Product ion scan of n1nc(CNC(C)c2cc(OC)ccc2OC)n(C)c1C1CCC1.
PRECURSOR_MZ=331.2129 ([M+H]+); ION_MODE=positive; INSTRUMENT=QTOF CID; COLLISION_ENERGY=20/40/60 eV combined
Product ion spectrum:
add_peak(77.039, 5) (C6H5+)
add_peak(79.055, 5) (C6H7+)
add_peak(91.055, 3) (C7H7+)
add_peak(103.055, 8) (C8H7+)
add_peak(105.070, 14) (C8H9+)
add_peak(107.050, 2) (C7H7O+)
add_peak(110.072, 23) (C5H8N3+)
add_peak(120.057, 4) (C6H6N3+)
add_peak(122.072, 14) (C6H8N3+)
add_peak(135.044, 25) (C8H7O2+)
add_peak(135.081, 5) (C9H11O+)
add_peak(138.103, 14) (C7H12N3+)
add_peak(139.099, 10) (C6H11N4+)
add_peak(150.068, 62)
add_peak(150.103, 18) (C8H12N3+)
add_peak(165.092, 100) (C10H13O2+)
add_peak(167.130, 99) (C8H15N4+)
add_peak(331.214, 4) (C18H27N4O2+)
Ion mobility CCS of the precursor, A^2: 258.9
